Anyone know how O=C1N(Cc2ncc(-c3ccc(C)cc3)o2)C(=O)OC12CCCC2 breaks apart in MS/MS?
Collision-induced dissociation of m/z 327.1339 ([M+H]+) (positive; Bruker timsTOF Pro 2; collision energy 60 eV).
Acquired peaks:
# over 30%
117.070 115.055 91.055
# 5 to 30%
119.050
# up to 5%
95.050 67.055
